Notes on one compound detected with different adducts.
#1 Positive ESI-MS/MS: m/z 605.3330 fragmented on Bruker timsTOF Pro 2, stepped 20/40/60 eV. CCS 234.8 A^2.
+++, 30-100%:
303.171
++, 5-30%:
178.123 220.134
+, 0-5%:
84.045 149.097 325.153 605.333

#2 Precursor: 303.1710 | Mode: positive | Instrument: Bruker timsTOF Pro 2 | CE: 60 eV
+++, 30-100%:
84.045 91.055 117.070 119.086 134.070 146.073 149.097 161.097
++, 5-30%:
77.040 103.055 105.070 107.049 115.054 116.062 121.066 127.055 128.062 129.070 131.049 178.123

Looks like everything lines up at 302.1629 from 605.3330 as [2M+H]+, 302.1637 from 303.1710 as [M+H]+ neutral.
Deduce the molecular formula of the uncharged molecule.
C17H22N2O3
Fragment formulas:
from the [2M+H]+ precursor, 303.171 C17H23N2O3+, 220.134 C13H18NO2+, 178.123 C11H16NO+
Output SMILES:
COc1cccc2c1CCN(C(=O)CC1CCC(=O)N1)CC2
